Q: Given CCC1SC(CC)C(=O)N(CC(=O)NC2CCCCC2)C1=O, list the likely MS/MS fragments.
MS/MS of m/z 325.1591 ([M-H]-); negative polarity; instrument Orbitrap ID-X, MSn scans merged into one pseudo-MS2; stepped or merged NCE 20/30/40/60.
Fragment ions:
41.998 : 32 = CNO- / 136.077 : 20 = C8H10NO- / 137.048 : 37 = C7H7NO2- / 143.054 : 57 = C7H11OS- / 152.072 : 19 = C8H10NO2- / 153.103 : 19 = C8H13N2O- / 166.087 : 48 = C9H12NO2- / 181.098 : 79 = C9H13N2O2- / 255.117 : 100 = C12H19N2O2S- / 267.081 : 17 = C12H15N2O3S- / 291.172 : 67 = C16H23N2O3- / 325.160 : 84 = C16H25N2O3S-
